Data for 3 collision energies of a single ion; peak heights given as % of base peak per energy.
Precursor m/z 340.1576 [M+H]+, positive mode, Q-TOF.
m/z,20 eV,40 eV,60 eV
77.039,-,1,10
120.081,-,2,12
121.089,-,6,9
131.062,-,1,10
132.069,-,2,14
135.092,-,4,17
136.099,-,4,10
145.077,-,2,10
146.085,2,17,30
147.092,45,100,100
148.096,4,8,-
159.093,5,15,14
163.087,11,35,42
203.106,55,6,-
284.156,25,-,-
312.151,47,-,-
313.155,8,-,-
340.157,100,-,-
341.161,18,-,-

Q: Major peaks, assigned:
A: 163.087 C9H11N2O+, 77.039 C6H5+
Q: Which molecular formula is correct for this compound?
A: C18H18FN5O
Q: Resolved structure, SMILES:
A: n1nn(Cc2cccc(F)c2)cc1C(=O)Nc1c(C)cc(C)nc1C
